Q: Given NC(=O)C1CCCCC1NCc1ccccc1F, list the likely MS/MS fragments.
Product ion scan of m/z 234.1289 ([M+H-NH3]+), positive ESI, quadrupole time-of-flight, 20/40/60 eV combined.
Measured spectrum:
SHORT: 91.0539	93.0697
MEDIUM: 77.0383	83.0292	97.0454	124.0564
TALL: 109.0451	234.1283
Ion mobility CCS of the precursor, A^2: 150.6
